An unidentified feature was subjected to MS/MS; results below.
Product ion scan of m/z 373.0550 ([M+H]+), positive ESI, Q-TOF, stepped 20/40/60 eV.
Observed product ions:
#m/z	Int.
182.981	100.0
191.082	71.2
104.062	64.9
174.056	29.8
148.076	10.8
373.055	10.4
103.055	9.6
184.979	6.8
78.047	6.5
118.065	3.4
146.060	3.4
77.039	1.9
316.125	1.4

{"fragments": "191.082 C10H11N2O2+; 182.981 C8H8Br+; 174.056 C10H8NO2+; 148.076 C9H10NO+; 118.065 C8H8N+; 104.062 C8H8+; 103.055 C8H7+; 78.047 C6H6+", "formula": "C18H17BrN2O2", "groups": "amide, lactam, benzene ring, aryl bromide", "smiles": "CC(NC(=O)c1ccc2c(c1)CCC(=O)N2)c1ccc(Br)cc1"}
